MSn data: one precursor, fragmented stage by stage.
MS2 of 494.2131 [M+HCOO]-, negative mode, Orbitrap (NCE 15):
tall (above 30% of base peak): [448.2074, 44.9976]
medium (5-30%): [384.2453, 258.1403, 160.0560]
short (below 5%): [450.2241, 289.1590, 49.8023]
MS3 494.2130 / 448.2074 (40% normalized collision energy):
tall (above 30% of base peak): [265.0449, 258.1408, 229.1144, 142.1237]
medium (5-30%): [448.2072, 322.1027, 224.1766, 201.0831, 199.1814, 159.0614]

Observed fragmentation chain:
C24H33FN3O5S-, minus CH2O2 gives C23H31FN3O3S-
formula: C23H32FN3O3S
smiles: CCCC(CCC)C(=O)N1CCCN(C2=NS(=O)(=O)C(c3ccc(F)cc3)=C2C)CC1
name: 1-{4-[5-(4-FLUOROPHENYL)-4-METHYL-1,1-DIOXIDO-3-ISOTHIAZOLYL]-1,4-DIAZEPAN-1-YL}-2-PROPYL-1-PENTANONE
